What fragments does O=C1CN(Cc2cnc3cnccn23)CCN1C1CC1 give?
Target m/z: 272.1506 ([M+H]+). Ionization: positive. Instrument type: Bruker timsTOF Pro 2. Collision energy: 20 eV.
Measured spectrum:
{m_z=120.056 | rel=0.09 | label=C6H6N3+; m_z=125.108 | rel=0.16 | label=C7H13N2+; m_z=132.056 | rel=1.00 | label=C7H6N3+; m_z=153.103 | rel=0.20 | label=C8H13N2O+; m_z=244.156 | rel=0.02 | label=C13H18N5+; m_z=272.151 | rel=1.00 | label=C14H18N5O+}
CCS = 168.2
